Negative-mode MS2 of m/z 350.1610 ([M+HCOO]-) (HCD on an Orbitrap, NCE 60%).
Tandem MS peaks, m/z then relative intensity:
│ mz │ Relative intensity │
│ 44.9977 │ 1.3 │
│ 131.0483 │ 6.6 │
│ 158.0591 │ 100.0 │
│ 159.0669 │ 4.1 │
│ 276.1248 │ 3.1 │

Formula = C18H19N5
Fragments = 276.1248 C16H14N5-, 159.0669 C8H7N4-, 158.0591 C8H6N4-
Smiles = c1cc(NCc2ccc(C3CCC3)nc2)cc(-c2ncn[nH]2)c1
